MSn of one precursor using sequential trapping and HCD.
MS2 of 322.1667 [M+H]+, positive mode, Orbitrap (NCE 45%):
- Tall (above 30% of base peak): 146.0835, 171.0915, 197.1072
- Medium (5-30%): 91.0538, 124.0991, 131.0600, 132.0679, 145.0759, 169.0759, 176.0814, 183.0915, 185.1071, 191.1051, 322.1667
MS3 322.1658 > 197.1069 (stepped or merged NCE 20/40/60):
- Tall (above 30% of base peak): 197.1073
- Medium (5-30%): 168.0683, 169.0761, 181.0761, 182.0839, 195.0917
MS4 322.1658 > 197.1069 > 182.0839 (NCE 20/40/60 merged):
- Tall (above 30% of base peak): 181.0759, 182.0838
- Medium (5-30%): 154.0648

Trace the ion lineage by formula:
C18H20N5O+ -(C5H7N3O)-> C13H13N2+ -(CH3)-> C12H10N2+
FORMULA	C18H19N5O
SMILES	COc1cc(N2CCC(c3ccc4cccnc4n3)CC2)ncn1
